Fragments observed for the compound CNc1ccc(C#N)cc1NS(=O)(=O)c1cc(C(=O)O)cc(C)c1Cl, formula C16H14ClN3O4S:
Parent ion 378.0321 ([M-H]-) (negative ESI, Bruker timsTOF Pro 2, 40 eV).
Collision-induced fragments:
89.039/2 = C7H5- | 98.932/12 | 124.009/11 | 131.049/15 | 133.029/7 = C8H5O2- | 142.040/2 | 144.057/2 = C8H6N3- | 146.073/100 = C8H8N3- | 169.007/5 = C8H6ClO2- | 187.969/4 | 188.978/9 = C7H6ClO2S- | 232.967/2 = C8H6ClO4S- | 234.105/3
